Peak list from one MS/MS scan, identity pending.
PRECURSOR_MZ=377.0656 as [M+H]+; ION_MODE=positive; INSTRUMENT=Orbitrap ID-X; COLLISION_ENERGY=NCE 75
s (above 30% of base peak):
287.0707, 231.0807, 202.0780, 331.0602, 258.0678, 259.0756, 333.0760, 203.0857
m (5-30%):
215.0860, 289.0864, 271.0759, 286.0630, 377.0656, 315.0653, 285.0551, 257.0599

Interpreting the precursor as [M+H]+ gives M = 377.0656 - 1.0073, i.e. 376.0583 Da.
We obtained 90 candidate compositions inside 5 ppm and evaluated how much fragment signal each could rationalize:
C21H12O7 +0.1 ppm, 100%
C13H13F5O7 +0.5 ppm, 100%
C11H10F2N6O7 +1.1 ppm, 100%
Equal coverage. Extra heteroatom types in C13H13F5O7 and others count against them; C21H12O7 stands (+0.1 ppm, RDBE 16).
Product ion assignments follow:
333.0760 C20H13O5+, loss of carbon dioxide (CO2)
331.0602 C20H11O5+, loss of formic acid (or H2O + CO) (CH2O2)
315.0653 C20H11O4+, loss of CH2O3
289.0864 C19H13O3+, loss of C2O4
287.0707 C19H11O3+, loss of C2H2O4
286.0630 C19H10O3+, loss of C2H3O4
271.0759 C19H11O2+, loss of C2H2O5
259.0756 C18H11O2+, loss of C3H2O5
258.0678 C18H10O2+, loss of C3H3O5
Rough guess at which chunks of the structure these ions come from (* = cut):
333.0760 *c1ccc2c(c1)C1(OC2=O)c2ccc(O)cc2Oc2cc(O)ccc21
331.0602 *c1ccc2c(c1)C1(OC2=O)c2ccc(O)cc2Oc2cc(O)ccc21
What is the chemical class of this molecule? Benzopyrans / 1-benzopyrans
We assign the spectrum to 6-Carboxyfluorescein, formula C21H12O7, SMILES O=C(O)c1ccc2c(c1)C1(OC2=O)c2ccc(O)cc2Oc2cc(O)ccc21.
